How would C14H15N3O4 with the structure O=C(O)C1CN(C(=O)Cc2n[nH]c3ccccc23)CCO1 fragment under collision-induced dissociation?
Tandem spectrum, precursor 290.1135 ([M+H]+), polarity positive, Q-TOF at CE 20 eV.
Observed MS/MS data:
290.1137   100.0 C14H16N3O4+
131.0613   40.1 C8H7N2+
132.0661   33.4 C5H10NO3+
159.0564   24.3 C9H7N2O+
86.0606   14.1 C4H8NO+
177.0666   13.5
244.1088   12.8 C13H14N3O2+
Ion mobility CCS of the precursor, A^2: 164.4
